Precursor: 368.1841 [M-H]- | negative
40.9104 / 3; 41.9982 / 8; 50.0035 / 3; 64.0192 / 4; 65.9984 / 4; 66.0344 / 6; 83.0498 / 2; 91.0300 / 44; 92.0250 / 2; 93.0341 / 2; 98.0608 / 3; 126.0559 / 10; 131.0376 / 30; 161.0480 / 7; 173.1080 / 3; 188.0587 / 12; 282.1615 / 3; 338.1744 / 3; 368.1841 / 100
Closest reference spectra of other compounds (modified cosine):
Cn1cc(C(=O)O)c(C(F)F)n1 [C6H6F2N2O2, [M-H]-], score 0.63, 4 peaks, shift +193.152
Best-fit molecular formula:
C18H23N7O2
Indicative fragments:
41.9982 = cyanate
Translate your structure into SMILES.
O=C(NCC12CCCC1CN(c1ccc3nnnn3n1)C2)C1=CCOCC1
Instrument:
Orbitrap ID-X, MSn scans merged into one pseudo-MS2
CE:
merged NCE 20/30/40/60
